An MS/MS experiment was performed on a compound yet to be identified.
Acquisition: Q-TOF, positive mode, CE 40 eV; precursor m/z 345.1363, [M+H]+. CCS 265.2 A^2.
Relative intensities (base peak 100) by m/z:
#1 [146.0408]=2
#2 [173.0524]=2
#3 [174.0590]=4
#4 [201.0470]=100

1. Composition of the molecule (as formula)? C17H17FN4O3
2. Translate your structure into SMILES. COC1CC(C(N)=O)N(C(=O)c2ccc(-c3cncnc3)cc2F)C1
